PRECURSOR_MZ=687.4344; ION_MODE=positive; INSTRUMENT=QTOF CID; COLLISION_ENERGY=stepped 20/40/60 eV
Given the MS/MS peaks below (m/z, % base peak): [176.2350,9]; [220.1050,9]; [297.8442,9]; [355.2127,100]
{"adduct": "[2M+Na]+", "neutral_mass": "332.2212", "precursor_ion": "C36H56N8NaO4+", "formula": "C18H28N4O2", "smiles": "O=C(NC1CCc2[nH]ncc2C1)NC1CCOC2(CCCCC2)C1"}
